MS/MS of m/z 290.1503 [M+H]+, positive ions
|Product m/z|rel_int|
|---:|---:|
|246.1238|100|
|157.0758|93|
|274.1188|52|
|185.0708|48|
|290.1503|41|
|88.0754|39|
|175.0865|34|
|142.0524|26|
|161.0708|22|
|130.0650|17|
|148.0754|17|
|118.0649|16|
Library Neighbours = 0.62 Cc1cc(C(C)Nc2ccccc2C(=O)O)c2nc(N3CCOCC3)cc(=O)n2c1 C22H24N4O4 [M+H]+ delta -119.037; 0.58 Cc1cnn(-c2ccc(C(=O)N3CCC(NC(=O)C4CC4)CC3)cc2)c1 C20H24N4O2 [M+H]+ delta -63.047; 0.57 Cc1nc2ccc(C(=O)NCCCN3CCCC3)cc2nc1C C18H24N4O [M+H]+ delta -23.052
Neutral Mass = 289.1426
Formula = C15H19N3O3
Smiles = Cc1cc(C(C)O)c2nc(N3CCOCC3)cc(=O)n2c1
Instrument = Orbitrap ID-X
Collision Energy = NCE 60%
